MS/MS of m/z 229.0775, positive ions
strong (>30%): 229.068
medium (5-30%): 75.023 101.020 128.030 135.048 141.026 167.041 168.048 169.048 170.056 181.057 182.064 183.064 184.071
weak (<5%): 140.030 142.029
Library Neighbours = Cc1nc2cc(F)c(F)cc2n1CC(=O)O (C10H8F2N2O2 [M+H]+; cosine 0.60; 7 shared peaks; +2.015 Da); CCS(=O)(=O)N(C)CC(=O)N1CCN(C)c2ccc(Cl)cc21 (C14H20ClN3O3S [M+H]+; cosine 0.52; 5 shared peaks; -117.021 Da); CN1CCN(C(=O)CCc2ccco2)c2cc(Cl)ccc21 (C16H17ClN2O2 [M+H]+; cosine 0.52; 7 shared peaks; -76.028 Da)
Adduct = [M+H-H2O]+
Formula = C13H11FN2O2
Fragments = 75.023 C6H3+
Name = 1-(2-fluorophenyl)-1H,4H,5H,6H-cyclopenta[c]pyrazole-3-carboxylic acid
Smiles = O=C(O)c1nn(-c2ccccc2F)c2c1CCC2
Instrument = Orbitrap ID-X, MSn scans merged into one pseudo-MS2
Collision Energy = merged NCE 20/40/45/60
